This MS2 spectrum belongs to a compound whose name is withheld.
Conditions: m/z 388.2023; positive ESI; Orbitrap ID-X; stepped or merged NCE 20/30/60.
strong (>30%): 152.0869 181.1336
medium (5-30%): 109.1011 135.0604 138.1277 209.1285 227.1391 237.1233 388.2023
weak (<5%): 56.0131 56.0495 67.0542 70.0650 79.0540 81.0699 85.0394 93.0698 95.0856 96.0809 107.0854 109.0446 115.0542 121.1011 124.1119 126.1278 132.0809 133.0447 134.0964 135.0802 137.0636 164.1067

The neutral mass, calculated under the [M+H-H2O]+ assumption, is 388.2023 + 17.0033 = 405.2056 Da.
formula_candidates=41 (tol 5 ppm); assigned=C21H28FN3O4; error=-2.0 ppm; rdbe=9
Explained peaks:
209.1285 C11H17N2O2+, loss of C10H10FNO
181.1336 C10H17N2O+, loss of C11H10FNO2
152.0869 C9H11FN+, loss of C12H16N2O3
138.1277 C9H16N+, loss of C12H11FN2O3
109.1011 C8H13+, loss of C13H14FN3O3
Rough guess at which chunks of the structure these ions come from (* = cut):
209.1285 *CN1C(=O)NC2(CC(C)CC(C)C2)C1=O
152.0869 *NC(C)C(*)c1ccc(F)cc1
109.1011 *C1(*)CC(C)CC(C)C1
Verdict: CC1CC(C)CC2(C1)NC(=O)N(CC(=O)NC(C)C(O)c1ccc(F)cc1)C2=O (formula C21H28FN3O4).
